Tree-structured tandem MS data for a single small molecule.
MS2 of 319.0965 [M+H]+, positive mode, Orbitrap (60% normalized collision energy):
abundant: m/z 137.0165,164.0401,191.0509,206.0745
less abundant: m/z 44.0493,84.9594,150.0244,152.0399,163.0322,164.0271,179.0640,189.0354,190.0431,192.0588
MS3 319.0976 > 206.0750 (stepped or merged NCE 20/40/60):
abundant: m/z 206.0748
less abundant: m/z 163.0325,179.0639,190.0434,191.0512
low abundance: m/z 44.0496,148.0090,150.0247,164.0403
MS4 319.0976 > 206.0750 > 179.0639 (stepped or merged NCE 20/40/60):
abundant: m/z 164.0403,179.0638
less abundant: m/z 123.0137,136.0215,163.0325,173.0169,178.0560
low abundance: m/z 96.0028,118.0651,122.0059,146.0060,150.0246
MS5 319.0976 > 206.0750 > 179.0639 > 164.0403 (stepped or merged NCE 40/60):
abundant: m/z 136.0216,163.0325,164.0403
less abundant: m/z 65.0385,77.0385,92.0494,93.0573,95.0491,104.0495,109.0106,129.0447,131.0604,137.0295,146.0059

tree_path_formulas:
C13H15N6O2S+ -(C3H3N3O2)-> C10H12N3S+ -(CHN)-> C9H11N2S+ -(CH3)-> C8H8N2S+
So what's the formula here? C13H14N6O2S
What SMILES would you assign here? CCc1cc2c(NCCn3cc(C(=O)O)nn3)ncnc2s1
